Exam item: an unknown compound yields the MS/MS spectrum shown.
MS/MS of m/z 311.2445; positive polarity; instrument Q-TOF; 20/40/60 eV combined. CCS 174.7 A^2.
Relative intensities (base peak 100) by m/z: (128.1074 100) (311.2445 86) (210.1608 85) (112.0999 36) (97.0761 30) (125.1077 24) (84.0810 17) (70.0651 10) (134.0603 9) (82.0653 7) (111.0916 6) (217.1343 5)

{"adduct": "[M+H]+", "formula": "C16H30N4O2", "smiles": "C1OCCN(CCN2CCN(CC(=O)NC3CC3)CC2)C1C"}
